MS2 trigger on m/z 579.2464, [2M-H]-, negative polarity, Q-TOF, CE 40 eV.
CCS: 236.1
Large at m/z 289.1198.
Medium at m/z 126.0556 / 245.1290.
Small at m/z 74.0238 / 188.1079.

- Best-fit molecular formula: C15H18N2O4
- What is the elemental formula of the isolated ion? C30H35N4O8-
- Which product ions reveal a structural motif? 74.0238 = glycinate
- Report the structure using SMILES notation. CN1C(=O)CCC(C(=O)NCC(=O)O)C1c1ccccc1
